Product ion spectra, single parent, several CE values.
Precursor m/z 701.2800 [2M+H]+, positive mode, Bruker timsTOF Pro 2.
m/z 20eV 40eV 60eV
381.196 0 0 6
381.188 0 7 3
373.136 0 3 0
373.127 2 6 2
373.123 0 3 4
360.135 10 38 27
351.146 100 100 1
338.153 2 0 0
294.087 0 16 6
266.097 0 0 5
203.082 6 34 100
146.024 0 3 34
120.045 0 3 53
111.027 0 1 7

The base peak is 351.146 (C19H19N4O3+) when the collision energy is low and 203.082 (C11H11N2O2+) when it is high.
Which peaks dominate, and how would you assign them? 351.146 C19H19N4O3+, 294.087 C16H12N3O3+, 203.082 C11H11N2O2+, 146.024 C8H4NO2+, 120.045 C7H6NO+. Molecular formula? C19H18N4O3. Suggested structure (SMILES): c12ccccc1NC(=O)CN2C(=O)c1ccc(NC(=O)NC2CC2)cc1.
